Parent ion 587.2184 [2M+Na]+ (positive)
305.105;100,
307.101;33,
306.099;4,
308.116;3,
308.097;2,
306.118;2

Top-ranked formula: C14H19ClN2O2. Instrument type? Bruker timsTOF Pro 2. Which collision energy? 20 eV. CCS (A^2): 231.4.
